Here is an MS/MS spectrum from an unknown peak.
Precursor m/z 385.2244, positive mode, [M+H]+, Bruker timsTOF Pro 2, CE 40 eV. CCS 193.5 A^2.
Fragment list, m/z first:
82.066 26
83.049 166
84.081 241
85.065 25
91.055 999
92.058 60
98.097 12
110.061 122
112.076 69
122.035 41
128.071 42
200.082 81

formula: C21H28N4O3
name: N-(1-benzyl-1H-pyrazol-4-yl)-4-[(oxolan-3-yl)methoxy]piperidine-1-carboxamide
smiles: O=C(Nc1cnn(Cc2ccccc2)c1)N1CCC(OCC2CCOC2)CC1
